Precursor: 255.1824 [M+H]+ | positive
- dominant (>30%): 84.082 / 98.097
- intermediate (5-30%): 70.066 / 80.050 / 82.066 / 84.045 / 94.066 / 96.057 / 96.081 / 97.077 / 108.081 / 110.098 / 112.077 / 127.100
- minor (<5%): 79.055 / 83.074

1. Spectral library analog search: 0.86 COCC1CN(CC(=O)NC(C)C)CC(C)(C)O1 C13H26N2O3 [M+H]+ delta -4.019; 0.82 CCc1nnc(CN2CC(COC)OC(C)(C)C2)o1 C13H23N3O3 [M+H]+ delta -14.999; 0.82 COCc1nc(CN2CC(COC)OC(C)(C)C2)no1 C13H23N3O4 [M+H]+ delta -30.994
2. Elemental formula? C12H22N4O2
3. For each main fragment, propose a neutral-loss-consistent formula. 98.097 C6H12N+; 96.057 C4H6N3+; 84.082 C5H10N+
4. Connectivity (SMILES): COCC1CN(Cc2cnnn2C)CC(C)(C)O1
5. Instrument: Bruker timsTOF Pro 2
6. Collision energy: 60 eV
7. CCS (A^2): 164.3
